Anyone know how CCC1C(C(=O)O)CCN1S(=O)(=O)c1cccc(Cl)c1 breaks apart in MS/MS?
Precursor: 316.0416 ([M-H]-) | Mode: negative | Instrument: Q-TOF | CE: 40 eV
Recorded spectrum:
110.999,7 (C6H4Cl-) | 126.011,3 | 174.963,100 (C6H4ClO2S-) | 189.974,4 (C6H5ClNO2S-) | 272.052,6 (C12H15ClNO2S-)
CCS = 174.4
